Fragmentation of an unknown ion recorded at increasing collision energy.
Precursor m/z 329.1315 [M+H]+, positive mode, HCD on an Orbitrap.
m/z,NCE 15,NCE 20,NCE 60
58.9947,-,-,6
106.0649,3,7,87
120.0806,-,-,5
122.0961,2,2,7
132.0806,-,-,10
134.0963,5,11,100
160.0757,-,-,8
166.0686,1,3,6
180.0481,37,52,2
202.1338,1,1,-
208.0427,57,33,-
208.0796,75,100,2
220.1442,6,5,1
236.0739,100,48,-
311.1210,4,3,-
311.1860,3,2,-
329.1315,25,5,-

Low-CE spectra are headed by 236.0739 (C12H14NO2S+); high-CE spectra are headed by 134.0963 (C9H12N+).
Q: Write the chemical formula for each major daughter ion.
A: 236.0739 C12H14NO2S+, 208.0796 C11H14NOS+, 208.0427 C10H10NO2S+, 180.0481 C9H10NOS+, 134.0963 C9H12N+, 106.0649 C7H8N+
Q: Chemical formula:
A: C18H20N2O2S
Q: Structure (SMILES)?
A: Cc1ccc(NC(=O)CSCC(=O)Nc2ccccc2)c(C)c1
